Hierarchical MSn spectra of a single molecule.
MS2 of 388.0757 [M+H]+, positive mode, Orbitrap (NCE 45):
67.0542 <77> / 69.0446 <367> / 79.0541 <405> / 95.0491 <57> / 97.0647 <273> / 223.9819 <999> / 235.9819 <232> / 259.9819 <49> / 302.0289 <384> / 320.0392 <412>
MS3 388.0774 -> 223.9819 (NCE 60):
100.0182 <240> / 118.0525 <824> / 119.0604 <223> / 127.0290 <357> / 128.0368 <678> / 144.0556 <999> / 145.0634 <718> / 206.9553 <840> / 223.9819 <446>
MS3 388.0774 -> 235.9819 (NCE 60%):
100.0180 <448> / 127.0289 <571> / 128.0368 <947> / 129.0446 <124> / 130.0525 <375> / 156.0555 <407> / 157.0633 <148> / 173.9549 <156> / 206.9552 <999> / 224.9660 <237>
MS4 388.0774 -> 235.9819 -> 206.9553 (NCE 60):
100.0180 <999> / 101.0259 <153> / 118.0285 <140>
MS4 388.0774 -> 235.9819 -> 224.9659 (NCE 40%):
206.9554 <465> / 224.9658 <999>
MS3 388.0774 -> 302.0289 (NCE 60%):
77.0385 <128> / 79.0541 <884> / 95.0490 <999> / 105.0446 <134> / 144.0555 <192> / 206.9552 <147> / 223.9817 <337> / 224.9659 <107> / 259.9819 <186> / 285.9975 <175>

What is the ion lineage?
C17H19BrN5O+ -(C9H12N2O)-> C8H7BrN3+
C17H19BrN5O+ -(C8H12N2O)-> C9H7BrN3+ -(CH3N)-> C8H4BrN2+
C17H19BrN5O+ -(C3H6N2O)-> C14H13BrN3+
1. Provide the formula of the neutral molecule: C17H18BrN5O
2. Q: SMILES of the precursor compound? OC1CC(Cn2ccnc2)CC1Nc1nccc2c(Br)cncc12
3. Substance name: rac-(1R,2R)-2-[(5-bromo-2,7-naphthyridin-1-yl)amino]-4-[(1H-imidazol-1-yl)methyl]cyclopentan-1-ol
